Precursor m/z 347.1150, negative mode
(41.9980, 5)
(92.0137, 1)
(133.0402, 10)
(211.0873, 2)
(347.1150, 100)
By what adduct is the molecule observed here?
[M-H]-
Which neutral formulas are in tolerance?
C19H16N4O3 (+0.1 ppm), C11H17F5N4O3 (+0.6 ppm), C16H25FO3S2 (-1.8 ppm), C12H22F2O9 (-2.6 ppm); 42 CHNOPSFCl formulas within 5 ppm
Neutral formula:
C19H16N4O3
SMILES:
Cc1nc(-c2cccc(NC(=O)c3cc(-c4ccco4)[nH]n3)c2)oc1C
MS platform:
Orbitrap ID-X
CE:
NCE 20%
